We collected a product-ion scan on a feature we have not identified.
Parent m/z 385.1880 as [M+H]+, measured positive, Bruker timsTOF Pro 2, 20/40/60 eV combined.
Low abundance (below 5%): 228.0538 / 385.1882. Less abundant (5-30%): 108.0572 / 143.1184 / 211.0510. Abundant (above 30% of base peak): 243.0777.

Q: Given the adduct [M+H]+, what is the neutral mass? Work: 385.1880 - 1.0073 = 384.1807 Da.
We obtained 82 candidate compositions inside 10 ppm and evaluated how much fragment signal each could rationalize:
C15H27F3N4O2S +0.1 ppm, 100%
C13H24N10O2S +0.7 ppm, 100%
C20H24N4O4 +2.5 ppm, 97%
C20H24F4N2O -4.6 ppm, 100%
Both C20H24N4O4 and C13H24N10O2S account for the product ions equally. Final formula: C20H24N4O4 (+2.5 ppm, RDBE 11).
With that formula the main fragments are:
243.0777 C13H11N2O3+, loss of C7H14N2O
211.0510 C12H7N2O2+, loss of C8H18N2O2
143.1184 C7H15N2O+, loss of C13H10N2O3
108.0572 C5H6N3+, loss of C15H19NO4
Rough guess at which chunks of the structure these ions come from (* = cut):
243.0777 *C(=O)Nc1ccc(Oc2ccc(OC)cc2)nc1
211.0510 *C(=O)Nc1ccc(Oc2ccc(*)cc2)nc1
143.1184 *N1CCN2CCOCC2C1
Structure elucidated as COc1ccc(Oc2ccc(NC(=O)N3CCN4CCOCC4C3)cn2)cc1; its formula is C20H24N4O4.
